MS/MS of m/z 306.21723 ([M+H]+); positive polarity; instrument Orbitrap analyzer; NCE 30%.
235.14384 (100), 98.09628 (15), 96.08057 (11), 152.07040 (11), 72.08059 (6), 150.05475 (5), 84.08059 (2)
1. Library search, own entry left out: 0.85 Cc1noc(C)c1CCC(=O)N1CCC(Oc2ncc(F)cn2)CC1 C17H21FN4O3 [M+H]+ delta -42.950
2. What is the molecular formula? C17H27N3O2
3. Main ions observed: 235.14384 C13H19N2O2+, 152.07040 C8H10NO2+, 150.05475 C8H8NO2+, 98.09628 C6H12N+, 96.08057 C6H10N+, 72.08059 C4H10N+
4. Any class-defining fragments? 84.08059 = tetrahydropyridinium (piperidine type)
5. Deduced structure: Cn1c(CN2CCCCC2)cc(=O)c(O)c1CN1CCCC1
